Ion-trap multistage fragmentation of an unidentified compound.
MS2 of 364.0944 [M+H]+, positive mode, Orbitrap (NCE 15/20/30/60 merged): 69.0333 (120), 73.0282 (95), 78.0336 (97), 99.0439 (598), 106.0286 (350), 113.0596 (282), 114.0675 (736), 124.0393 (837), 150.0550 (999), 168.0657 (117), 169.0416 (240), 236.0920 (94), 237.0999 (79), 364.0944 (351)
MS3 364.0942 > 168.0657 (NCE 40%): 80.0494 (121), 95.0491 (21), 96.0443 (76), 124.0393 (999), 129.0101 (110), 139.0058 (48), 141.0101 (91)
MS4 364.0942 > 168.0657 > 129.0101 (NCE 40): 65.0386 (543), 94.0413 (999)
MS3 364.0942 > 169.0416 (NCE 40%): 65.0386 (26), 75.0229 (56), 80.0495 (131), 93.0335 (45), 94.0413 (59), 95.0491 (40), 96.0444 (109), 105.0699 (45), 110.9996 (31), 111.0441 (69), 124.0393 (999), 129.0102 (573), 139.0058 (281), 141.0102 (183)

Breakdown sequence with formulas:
C18H19ClNO5+ -(C10H9ClO2)-> C8H10NO3+
C18H19ClNO5+ -(C9H9NO4)-> C9H10ClO+
Formula: C18H18ClNO5
Class: Benzenoids > Benzene and substituted derivatives > Phenoxyacetic acid derivatives
Smiles: CC(C)(Oc1ccc(Cl)cc1)C(=O)OCCOC(=O)c1cccnc1
Name: Etofibrate
